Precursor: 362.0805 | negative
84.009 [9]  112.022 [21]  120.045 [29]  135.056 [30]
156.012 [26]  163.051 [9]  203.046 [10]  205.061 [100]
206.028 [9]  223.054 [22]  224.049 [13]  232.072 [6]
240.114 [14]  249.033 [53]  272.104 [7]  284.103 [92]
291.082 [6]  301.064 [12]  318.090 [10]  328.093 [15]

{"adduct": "[M-H]-", "neutral_mass": "363.0889", "candidate_formulas": "C13H15F2N3O7 (-0.1 ppm), C19H14ClN5O (-2.5 ppm), C16H17N3O5S (-3.1 ppm), C12H13F4N7S (-3.2 ppm), C12H19ClN5O4P (+4.0 ppm); 55 CHNOPSFCl formulas within 5 ppm", "formula": "C16H17N3O5S", "name": "cefadroxil", "smiles": "CC1=C(C(=O)O)N2C(=O)C(NC(=O)C(N)c3ccc(O)cc3)C2SC1", "instrument": "Orbitrap ID-X", "collision_energy": "NCE 15%"}
